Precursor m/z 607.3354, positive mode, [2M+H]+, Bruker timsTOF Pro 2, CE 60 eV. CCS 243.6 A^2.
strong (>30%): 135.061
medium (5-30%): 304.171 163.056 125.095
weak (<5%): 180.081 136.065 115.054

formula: C18H22FNO2
rdbe: 8
smiles: CC1(C)C(NC(=O)C2(c3cccc(F)c3)CC2)C2CCOC21
name: N-{7,7-dimethyl-2-oxabicyclo[3.2.0]heptan-6-yl}-1-(3-fluorophenyl)cyclopropane-1-carboxamide
